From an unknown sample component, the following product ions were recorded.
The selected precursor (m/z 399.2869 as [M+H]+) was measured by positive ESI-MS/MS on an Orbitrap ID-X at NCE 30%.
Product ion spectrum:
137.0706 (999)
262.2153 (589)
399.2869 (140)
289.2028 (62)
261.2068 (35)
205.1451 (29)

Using [M+H]+, the arithmetic 399.2869 - 1.0073 gives 398.2796 Da for M.
Tolerance 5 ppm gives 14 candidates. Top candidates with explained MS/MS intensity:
C22H34N6O +0.5 ppm, 100%
C19H35FN6O2 -2.3 ppm, 96%
C20H39N4O2P -3.6 ppm, 96%
C21H38N2O5 +3.9 ppm, 96%
C21H39ClN4O -4.1 ppm, 93%
Of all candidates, C22H34N6O explains the product ions best (+0.5 ppm, RDBE 9).
Assigned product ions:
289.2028 C16H25N4O+, loss of C6H10N2
261.2068 C15H25N4+, loss of C7H10N2O
137.0706 C7H9N2O+, loss of C15H26N4
Note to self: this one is CCc1nn(C)cc1C(=O)N(Cc1cc(C)nc(N2CCCCC2)n1)CC(C)C, C22H34N6O.
